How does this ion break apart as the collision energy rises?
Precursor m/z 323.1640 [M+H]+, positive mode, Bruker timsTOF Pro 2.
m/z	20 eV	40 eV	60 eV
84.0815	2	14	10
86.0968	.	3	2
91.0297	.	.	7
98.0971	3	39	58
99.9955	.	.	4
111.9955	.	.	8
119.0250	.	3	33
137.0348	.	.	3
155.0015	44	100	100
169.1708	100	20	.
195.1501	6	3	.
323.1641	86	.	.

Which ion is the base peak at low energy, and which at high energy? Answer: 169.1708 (C10H21N2+) and 155.0015 (C6H4ClN2O+), respectively.
1. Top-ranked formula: C16H23ClN4O
2. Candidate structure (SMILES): O=C(Nc1cncc(Cl)c1)N1CCC(CN2CCCCC2)C1
